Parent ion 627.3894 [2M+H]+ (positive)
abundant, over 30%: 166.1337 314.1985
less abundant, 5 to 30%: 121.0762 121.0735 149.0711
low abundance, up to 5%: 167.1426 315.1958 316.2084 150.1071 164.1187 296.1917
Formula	C17H23N5O
Rdbe	9
Name	5-{4-[(1H-imidazol-2-yl)methyl]piperidine-1-carbonyl}-4,5,6,7-tetrahydro-1H-indazole
Smiles	O=C(C1CCc2[nH]ncc2C1)N1CCC(Cc2ncc[nH]2)CC1
Instrument	Bruker timsTOF Pro 2
Collision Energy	60 eV
Ccs	243.6
